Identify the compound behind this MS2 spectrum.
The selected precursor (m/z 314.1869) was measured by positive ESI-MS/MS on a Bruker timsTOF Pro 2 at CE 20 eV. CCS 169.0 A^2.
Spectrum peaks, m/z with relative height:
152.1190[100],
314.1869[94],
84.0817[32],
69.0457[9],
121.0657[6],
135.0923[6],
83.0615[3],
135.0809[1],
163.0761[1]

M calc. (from [M+H]+): 314.1869 - 1.0073 = 313.1796 Da
Mass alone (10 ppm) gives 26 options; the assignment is C18H23N3O2, error +1.9 ppm, RDBE 9.
Top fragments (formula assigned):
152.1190 C8H14N3+, loss of C10H10O2
135.0923 C8H11N2+, loss of C10H13NO2
121.0657 C8H9O+, loss of C10H15N3O
84.0817 C5H10N+, loss of C13H14N2O2; tetrahydropyridinium (piperidine type)
69.0457 C3H5N2+, loss of C15H19NO2
The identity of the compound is COc1ccccc1CCC(=O)N1CCCCC1c1ncc[nH]1, formula C18H23N3O2.
